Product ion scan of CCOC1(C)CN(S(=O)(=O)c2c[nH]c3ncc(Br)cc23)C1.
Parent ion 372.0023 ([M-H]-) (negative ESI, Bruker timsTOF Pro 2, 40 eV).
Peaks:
mz=193.948 int=100.0 (C7H3BrN2-)
mz=257.911 int=77.9 (C7H3BrN2O2S-)
mz=209.944 int=32.8
mz=372.002 int=29.7 (C13H15BrN3O3S-)
mz=285.929 int=15.5 (C8H5BrN3O2S-)
mz=77.966 int=4.6 (NO2S-)
mz=221.968 int=3.6
